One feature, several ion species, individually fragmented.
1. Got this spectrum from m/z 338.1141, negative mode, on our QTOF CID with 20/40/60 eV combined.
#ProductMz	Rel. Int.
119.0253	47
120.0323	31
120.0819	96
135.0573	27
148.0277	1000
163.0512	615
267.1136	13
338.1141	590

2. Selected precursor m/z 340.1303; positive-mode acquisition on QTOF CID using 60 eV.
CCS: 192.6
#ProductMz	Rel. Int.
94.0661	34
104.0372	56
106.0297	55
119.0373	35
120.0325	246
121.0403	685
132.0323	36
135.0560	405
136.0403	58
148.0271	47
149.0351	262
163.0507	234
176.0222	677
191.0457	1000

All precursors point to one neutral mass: 339.1214 from 338.1141 as [M-H]-; 339.1230 from 340.1303 as [M+H]+.
- Molecular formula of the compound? C18H17N3O4
- MS2 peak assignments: from the [M+H]+ precursor, 191.0457 C9H7N2O3+, 149.0351 C7H5N2O2+, 135.0560 C7H7N2O+, 121.0403 C6H5N2O+, 120.0325 C6H4N2O+
- Give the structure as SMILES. CCc1ccccc1NC(=O)C(=O)Nc1ccc2c(c1)oc(=O)n2C
